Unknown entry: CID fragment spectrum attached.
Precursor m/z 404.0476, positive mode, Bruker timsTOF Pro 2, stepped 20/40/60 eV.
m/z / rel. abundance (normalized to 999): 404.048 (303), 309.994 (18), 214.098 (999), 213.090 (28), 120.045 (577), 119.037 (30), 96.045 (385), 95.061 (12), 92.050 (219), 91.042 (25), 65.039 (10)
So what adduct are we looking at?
[M+H]+
Formula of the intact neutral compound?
C18H14ClN3O4S
What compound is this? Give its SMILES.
O=C(Nc1ccncc1)c1cccc(NS(=O)(=O)c2cccc(Cl)c2O)c1
Compound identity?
3-(3-chloro-2-hydroxybenzenesulfonamido)-N-(pyridin-4-yl)benzamide
